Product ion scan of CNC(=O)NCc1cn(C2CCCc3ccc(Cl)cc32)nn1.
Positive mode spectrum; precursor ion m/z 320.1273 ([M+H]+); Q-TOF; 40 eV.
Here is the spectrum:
# 30-100%
165.0474 [C10H10Cl+]; 130.0785 [C10H10+]; 99.0676 [C3H7N4+]
# 5-30%
129.0710 [C10H9+]; 125.0164 [C7H6Cl+]; 82.0410 [C3H4N3+]
# 0-5%
128.0626 [C10H8+]; 115.0554 [C9H7+]
